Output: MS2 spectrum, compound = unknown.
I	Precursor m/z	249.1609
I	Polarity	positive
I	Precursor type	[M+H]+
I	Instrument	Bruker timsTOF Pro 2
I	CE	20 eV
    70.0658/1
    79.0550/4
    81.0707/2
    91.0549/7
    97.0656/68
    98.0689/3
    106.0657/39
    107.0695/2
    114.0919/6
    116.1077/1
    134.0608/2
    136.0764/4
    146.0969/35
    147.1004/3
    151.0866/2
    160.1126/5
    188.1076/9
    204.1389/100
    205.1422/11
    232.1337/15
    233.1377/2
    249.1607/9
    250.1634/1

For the [M+H]+ case the neutral comes to 249.1609 - 1.0073 = 248.1536 Da.
Neutral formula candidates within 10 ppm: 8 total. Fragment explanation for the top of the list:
C11H21FN2O3 0.0 ppm, 24%
C12H25O3P -2.0 ppm, 22%
C14H20N2O2 +4.6 ppm, 93%
C11H24N2O2S -9.0 ppm, 24%
Most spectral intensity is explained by C14H20N2O2; it sits at +4.6 ppm with RDBE 6.
Interpreting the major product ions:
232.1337 C14H18NO2+, loss of ammonia (H3N)
204.1389 C13H18NO+, loss of formamide (or NH3 + CO) (CH3NO)
188.1076 C12H14NO+, loss of C2H7NO
160.1126 C11H14N+, loss of C3H7NO2
146.0969 C10H12N+, loss of C4H9NO2
114.0919 C6H12NO+, loss of C8H9NO
106.0657 C7H8N+, loss of C7H13NO2
97.0656 C6H9O+, loss of C8H12N2O
91.0549 C7H7+, loss of C7H14N2O2; benzyl/tropylium
Rough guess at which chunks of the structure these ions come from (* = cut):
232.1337 *C(C(=O)NC1CCOC(C)C1)c1ccccc1
114.0919 *NC1CCOC(C)C1
106.0657 *C(N)c1ccccc1
97.0656 *C1CCOC(C)C1
What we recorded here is 2-amino-N-(2-methyloxan-4-yl)-2-phenylacetamide, with formula C14H20N2O2 and SMILES CC1CC(NC(=O)C(N)c2ccccc2)CCO1.
